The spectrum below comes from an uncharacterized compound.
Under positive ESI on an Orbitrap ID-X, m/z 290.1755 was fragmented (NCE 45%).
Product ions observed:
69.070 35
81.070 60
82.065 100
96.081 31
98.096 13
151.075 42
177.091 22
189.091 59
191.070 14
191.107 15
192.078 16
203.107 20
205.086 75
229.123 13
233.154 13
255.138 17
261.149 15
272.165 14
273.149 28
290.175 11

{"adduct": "[M+H]+", "formula": "C17H23NO3", "groups": "ketone, methoxy, secondary amine, benzene ring, piperidine", "smiles": "COc1cc2c(cc1OC)C(=O)C(CC1CCNCC1)C2"}
